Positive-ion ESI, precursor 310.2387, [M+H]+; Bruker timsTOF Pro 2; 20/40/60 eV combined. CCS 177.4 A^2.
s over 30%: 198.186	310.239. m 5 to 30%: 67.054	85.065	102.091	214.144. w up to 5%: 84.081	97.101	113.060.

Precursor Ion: C18H32NO3+
Fragments: 198.186 C12H24NO+, 102.091 C5H12NO+, 85.065 C5H9O+
Formula: C18H31NO3
Rdbe: 4
Groups: amide
Smiles: CC1CCC(N(CC2CCCO2)C(=O)C2CCOCC2)CC1
